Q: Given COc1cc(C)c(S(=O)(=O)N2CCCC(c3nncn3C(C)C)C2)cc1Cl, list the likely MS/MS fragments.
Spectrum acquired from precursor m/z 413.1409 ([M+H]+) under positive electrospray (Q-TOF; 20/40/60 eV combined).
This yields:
m=151.098;h=29 <C7H11N4+>
m=155.026;h=50 <C8H8ClO+>
m=171.021;h=19
m=215.061;h=53
m=218.988;h=15 <C8H8ClO3S+>
m=371.094;h=22 <C15H20ClN4O3S+>
m=413.142;h=100 <C18H26ClN4O3S+>
